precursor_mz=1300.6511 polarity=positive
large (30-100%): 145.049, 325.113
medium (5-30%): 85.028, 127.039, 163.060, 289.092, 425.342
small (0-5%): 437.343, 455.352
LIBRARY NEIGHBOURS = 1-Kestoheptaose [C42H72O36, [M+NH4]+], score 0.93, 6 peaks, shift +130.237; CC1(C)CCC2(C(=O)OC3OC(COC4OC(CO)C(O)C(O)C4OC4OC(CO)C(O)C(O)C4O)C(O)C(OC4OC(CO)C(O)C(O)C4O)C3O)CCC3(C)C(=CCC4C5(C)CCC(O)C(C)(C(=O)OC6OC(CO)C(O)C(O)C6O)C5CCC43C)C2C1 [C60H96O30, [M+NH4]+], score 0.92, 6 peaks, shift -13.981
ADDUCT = [M+NH4]+
FORMULA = C60H98O29
FRAGMENTS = 437.343 C30H45O2+, 425.342 C29H45O2+, 325.113 C12H21O10+, 289.092 C12H17O8+, 163.060 C6H11O5+, 145.049 C6H9O4+, 127.039 C6H7O3+, 85.028 C4H5O2+
CLASS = Lipids and lipid-like molecules > Prenol lipids > Terpene glycosides
SMILES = C1CC(OC2OC(CO)C(O)C(OC3OC(CO)C(O)C(OC4OC(CO)C(O)C(OC5OC(COC6OC(CO)C(O)C(O)C6O)C(O)C(O)C5O)C4O)C3O)C2O)C(C)(C)C2CCC3(C)C(CC=C4C5CC(C)(C)C(O)CC5(C(=O)O)CCC43C)C12C
INSTRUMENT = Orbitrap ID-X
COLLISION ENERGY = NCE 20%
